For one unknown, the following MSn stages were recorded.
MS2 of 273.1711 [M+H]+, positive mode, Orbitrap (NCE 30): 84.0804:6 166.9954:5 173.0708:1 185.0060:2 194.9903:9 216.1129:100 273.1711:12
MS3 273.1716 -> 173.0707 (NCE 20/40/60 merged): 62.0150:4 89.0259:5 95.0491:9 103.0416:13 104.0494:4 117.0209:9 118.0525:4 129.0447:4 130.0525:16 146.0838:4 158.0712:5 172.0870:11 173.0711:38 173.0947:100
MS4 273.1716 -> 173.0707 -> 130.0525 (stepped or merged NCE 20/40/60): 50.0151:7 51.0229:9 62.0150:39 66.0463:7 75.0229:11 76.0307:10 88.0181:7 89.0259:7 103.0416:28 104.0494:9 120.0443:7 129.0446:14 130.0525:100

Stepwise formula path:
C15H21N4O+ -(C5H12N2)-> C10H9N2O+ -(C2H3O)-> C8H6N2+
1. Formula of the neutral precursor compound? C15H20N4O
2. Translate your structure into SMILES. c12ccc(OC)cc1nc(C)c(N1CCN(C)CC1)n2
